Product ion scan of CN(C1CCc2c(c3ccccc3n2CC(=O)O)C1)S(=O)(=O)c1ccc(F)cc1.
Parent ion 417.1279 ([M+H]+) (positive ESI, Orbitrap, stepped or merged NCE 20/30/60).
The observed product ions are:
158.9911, 3 (C6H4FO2S+)
167.0733, 5
168.0811, 22 (C12H10N+)
169.0888, 37
170.0967, 5 (C12H12N+)
180.0811, 8 (C13H10N+)
182.0968, 16 (C13H12N+)
228.1022, 100 (C14H14NO2+)
